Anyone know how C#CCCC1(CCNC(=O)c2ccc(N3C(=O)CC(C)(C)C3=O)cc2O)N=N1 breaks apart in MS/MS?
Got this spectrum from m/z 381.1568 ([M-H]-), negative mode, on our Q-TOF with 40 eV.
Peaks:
productMz:151.052 rel:100 annotation:C7H7N2O2-
productMz:217.076 rel:91
productMz:243.115 rel:53 annotation:C14H15N2O2-
productMz:163.052 rel:49 annotation:C8H7N2O2-
productMz:173.037 rel:48 annotation:C9H5N2O2-
productMz:108.046 rel:40 annotation:C6H6NO-
productMz:273.089 rel:31 annotation:C14H13N2O4-
productMz:110.025 rel:29 annotation:C5H4NO2-
productMz:107.039 rel:29
productMz:118.030 rel:26 annotation:C7H4NO-
productMz:126.056 rel:24 annotation:C6H8NO2-
productMz:117.022 rel:21
productMz:213.068 rel:15 annotation:C12H9N2O2-
productMz:313.119 rel:14 annotation:C17H17N2O4-
productMz:253.099 rel:12 annotation:C15H13N2O2-
productMz:161.036 rel:11 annotation:C8H5N2O2-
